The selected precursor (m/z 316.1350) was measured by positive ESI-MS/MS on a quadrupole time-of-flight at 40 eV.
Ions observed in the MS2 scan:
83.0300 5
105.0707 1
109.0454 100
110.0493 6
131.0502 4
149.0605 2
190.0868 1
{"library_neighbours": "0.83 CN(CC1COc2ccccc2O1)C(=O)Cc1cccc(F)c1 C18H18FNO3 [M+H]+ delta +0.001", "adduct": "[M+H]+", "candidate_formulas": "C18H18FNO3 (+2.1 ppm), C13H22ClN5S (-2.3 ppm), C8H19F2N7O2S (-3.7 ppm), C13H19ClFN5O (+4.8 ppm), C12H23ClFNO5 (+9.0 ppm); 42 CHNOPSFCl formulas within 10 ppm", "formula": "C18H18FNO3", "fragments": "109.0454 C7H6F+", "rdbe": "10", "smiles": "CN(Cc1ccccc1F)C(=O)CCc1ccc(C(=O)O)cc1"}
